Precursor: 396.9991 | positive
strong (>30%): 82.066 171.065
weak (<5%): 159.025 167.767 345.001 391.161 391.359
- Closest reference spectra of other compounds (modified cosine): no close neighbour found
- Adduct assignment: [M+H]+
- Give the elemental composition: C13H18BrClN2O3S
- Peak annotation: 82.066 C5H8N+
- Predicted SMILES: CNC1CCN(S(=O)(=O)c2cc(Cl)c(OC)cc2Br)CC1
- Assigned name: 1-(2-bromo-5-chloro-4-methoxybenzenesulfonyl)-N-methylpiperidin-4-amine
- Instrument: Bruker timsTOF Pro 2
- Collision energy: 60 eV
- Collision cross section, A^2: 199.2
